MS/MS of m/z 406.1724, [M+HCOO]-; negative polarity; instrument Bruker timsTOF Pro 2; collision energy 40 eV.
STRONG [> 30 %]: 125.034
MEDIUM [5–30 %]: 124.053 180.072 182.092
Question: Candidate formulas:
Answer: C17H23N5O4 (-2.2 ppm), C15H22F3N5O2 (+4.5 ppm), C18H19N9 (-5.9 ppm), C15H28N3O5P (-6.8 ppm); 53 CHNOPSFCl formulas within 10 ppm
Question: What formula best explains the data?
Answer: C17H23N5O4
Question: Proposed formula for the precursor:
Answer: C18H24N5O6-
Question: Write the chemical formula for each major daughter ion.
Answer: 182.092 C8H12N3O2-; 125.034 C5H5N2O2-; 124.053 C5H6N3O-
Question: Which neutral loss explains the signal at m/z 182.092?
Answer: C10H12N2O4
Question: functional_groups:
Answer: methoxy; urea; pyridine; morpholine
Question: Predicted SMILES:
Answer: COc1cc(CCNC(=O)N2CC(C)OC(c3nc(C)no3)C2)ccn1
